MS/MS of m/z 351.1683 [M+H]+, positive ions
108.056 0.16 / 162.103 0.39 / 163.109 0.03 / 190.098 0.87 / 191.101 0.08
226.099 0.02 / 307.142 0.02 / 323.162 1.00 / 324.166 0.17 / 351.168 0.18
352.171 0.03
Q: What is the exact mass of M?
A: 350.1604
Q: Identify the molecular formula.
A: C17H18N8O
Q: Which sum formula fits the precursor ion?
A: C17H19N8O+
Q: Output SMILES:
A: n1ccnc(N2CCC(C(=O)Nc3ccc(-c4nnn[nH]4)cc3)CC2)c1
Q: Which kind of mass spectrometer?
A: Bruker timsTOF Pro 2
Q: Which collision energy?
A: 20 eV
Q: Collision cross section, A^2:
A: 175.3
